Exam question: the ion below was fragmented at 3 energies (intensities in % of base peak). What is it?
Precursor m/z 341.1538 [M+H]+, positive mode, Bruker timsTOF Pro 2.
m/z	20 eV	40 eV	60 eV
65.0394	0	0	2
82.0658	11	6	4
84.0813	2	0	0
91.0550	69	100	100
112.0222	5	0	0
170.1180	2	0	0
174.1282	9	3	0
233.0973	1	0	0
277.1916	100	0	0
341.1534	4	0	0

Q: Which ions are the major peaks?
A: 91.0550 C7H7+; 82.0658 C5H8N+
Q: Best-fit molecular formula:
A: C16H24N2O4S
Q: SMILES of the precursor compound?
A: COC(C)C(=O)NC1CCN(S(=O)(=O)Cc2ccccc2)CC1
